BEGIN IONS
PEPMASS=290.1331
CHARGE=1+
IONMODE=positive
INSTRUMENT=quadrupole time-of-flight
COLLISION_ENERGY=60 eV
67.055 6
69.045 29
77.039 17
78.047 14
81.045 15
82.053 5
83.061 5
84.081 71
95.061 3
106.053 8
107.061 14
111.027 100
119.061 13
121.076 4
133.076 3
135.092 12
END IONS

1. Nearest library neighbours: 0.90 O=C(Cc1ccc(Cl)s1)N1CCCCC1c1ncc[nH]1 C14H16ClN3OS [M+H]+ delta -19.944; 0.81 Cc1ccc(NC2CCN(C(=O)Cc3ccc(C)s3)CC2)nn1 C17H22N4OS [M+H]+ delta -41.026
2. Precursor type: [M+H]+
3. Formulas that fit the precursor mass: C15H19N3OS (+3.3 ppm), C14H21ClFNO2 (+4.6 ppm), C9H22Cl2FN5 (+7.6 ppm); 27 CHNOPSFCl formulas within 10 ppm
4. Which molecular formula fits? C15H19N3OS
5. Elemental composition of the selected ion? C15H20N3OS+
6. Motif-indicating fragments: 84.081 = tetrahydropyridinium (piperidine type)
7. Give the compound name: 1-[2-(1H-imidazol-2-yl)piperidin-1-yl]-2-(5-methylthiophen-2-yl)ethan-1-one
8. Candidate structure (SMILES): Cc1ccc(CC(=O)N2CCCCC2c2ncc[nH]2)s1
